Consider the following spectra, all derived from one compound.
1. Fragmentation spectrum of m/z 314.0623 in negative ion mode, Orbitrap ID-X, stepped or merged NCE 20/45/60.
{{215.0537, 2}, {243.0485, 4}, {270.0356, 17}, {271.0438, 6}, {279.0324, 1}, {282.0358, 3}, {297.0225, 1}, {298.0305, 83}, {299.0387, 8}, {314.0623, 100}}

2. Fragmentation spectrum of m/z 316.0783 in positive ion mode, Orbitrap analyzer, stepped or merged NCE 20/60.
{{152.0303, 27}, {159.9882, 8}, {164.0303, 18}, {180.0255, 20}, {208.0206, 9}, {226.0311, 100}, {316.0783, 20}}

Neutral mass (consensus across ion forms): 315.0696 from 314.0623 as [M-H]-; 315.0710 from 316.0783 as [M+H]+
{"formula": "C17H11F2NO3", "fragments": "from the [M+H]+ precursor, 208.0206 C10H4F2NO2+, 180.0255 C9H4F2NO+, 164.0303 C9H4F2N+, 152.0303 C8H4F2N+", "smiles": "c1cc(OC)ccc1C(=O)c1c[nH]c2cc(F)c(F)cc2c1=O"}
